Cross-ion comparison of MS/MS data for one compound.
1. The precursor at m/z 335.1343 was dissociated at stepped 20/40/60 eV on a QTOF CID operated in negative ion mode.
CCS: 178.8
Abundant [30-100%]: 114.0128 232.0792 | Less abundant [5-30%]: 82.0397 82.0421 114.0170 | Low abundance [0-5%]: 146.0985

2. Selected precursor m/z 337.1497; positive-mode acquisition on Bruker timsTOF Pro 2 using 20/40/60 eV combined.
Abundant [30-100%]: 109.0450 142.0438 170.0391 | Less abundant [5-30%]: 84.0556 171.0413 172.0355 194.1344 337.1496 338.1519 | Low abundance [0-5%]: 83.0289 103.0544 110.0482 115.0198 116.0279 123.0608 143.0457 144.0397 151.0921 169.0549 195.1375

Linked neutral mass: 336.1416 from 335.1343 as [M-H]-; 336.1424 from 337.1497 as [M+H]+
So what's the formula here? C16H21FN4OS
Key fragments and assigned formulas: from the [M-H]- precursor, 232.0792 C13H14NOS-, 114.0128 C3H4N3S-, 82.0397 C3H4N3-
What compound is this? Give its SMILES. c1(SC(C)C(=O)NCC(C)(C)c2ccccc2F)nncn1C
